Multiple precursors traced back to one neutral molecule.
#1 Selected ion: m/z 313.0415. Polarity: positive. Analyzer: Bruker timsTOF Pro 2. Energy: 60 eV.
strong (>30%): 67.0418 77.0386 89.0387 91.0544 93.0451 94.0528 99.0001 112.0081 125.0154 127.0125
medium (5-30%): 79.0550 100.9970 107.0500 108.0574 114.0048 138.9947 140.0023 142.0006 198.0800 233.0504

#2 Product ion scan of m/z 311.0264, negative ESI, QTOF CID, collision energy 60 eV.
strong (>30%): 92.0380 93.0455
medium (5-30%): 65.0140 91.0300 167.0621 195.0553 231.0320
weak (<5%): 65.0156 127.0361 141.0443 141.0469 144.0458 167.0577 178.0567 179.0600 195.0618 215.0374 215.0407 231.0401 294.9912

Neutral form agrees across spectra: 312.0342 from 313.0415 as [M+H]+; 312.0337 from 311.0264 as [M-H]-.
Formula:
C13H13ClN2O3S
Give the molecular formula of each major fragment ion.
from the [M-H]- precursor, 93.0455 C5H5N2-; 92.0380 C5H4N2-; 91.0300 C5H3N2-
Any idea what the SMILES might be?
COc1cc(C)c(Cl)cc1S(=O)(=O)Nc1ccncc1
Name:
5-chloro-2-methoxy-4-methyl-N-(pyridin-4-yl)benzene-1-sulfonamide
